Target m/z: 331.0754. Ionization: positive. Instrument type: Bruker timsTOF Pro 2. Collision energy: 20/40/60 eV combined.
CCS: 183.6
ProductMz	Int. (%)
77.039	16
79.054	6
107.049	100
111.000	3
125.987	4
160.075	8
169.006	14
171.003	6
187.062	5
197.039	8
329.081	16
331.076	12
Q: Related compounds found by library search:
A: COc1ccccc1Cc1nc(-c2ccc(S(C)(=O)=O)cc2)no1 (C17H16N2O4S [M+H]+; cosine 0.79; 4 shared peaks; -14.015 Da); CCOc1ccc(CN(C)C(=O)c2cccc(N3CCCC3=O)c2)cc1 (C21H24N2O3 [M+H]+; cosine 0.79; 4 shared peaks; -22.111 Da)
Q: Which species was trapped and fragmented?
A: [M+H]+
Q: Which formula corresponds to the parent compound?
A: C16H14N2O4S
Q: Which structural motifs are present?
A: sulfone; phenol; benzene ring
Q: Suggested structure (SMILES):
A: CS(=O)(=O)c1ccc(-c2noc(Cc3cccc(O)c3)n2)cc1
